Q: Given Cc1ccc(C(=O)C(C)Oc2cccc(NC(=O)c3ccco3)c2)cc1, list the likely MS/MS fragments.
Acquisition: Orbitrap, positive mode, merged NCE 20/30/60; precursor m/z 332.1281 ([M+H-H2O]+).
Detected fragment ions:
INTENSE (above 30% of base peak): m/z 95.0122 [C5H3O2+]	332.1277 [C21H18NO3+]
MODERATE (5-30%): m/z 237.1146 [C16H15NO+]	264.1017 [C17H14NO2+]
FAINT (below 5%): m/z 88.0751	236.1066 [C16H14NO+]
